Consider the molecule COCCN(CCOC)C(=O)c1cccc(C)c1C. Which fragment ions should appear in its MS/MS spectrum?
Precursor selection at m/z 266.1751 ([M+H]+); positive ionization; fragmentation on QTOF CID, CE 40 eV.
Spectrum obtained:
77.0389 8 C6H5+ | 79.0545 12 | 103.0549 8 C8H7+ | 105.0706 100 C8H9+ | 133.0655 69 C9H9O+ | 176.1079 3 C11H14NO+
